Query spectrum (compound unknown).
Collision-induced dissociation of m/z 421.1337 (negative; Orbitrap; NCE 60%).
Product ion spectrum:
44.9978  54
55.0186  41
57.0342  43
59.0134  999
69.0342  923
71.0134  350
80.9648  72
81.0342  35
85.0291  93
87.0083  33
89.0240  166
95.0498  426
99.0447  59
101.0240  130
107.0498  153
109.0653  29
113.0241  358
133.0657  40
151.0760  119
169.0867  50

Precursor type [M+HCOO]-; M(neutral) = 421.1337 - 44.9982 = 376.1355 Da.
Q: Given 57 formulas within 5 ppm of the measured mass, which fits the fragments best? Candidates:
C17H25FO6S -0.2 ppm, 100%
C20H24O5S +2.8 ppm, 100%
C16H24O10 -3.9 ppm, 98%
Tied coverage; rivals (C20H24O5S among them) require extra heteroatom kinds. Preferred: C16H24O10, -3.9 ppm, RDBE 5.
With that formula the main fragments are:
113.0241 C5H5O3-, loss of C12H20O9; hexuronic-acid or hexose ring fragment
107.0498 C7H7O-, loss of C10H18O11
95.0498 C6H7O-, loss of C11H18O11
89.0240 C3H5O3-, loss of C14H20O9
71.0134 C3H3O2-, loss of C14H22O10
69.0342 C4H5O-, loss of C13H20O11
59.0134 C2H3O2-, loss of C15H22O10; acetate or sugar cross-ring ion
Which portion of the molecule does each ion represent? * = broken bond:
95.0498 *C1CC(O)C(C)C1*
71.0134 *C=C(*)C(=O)O
69.0342 *CC(O)C(*)C
Which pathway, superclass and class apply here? Terpenoids / Monoterpenoids / Iridoids monoterpenoids
What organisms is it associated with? Strychnos lucida, Strychnos nux-vomica and 63 more
Answer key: Loganic acid (C16H24O10); SMILES CC1C(O)CC2C(C(=O)O)=COC(OC3OC(CO)C(O)C(O)C3O)C21
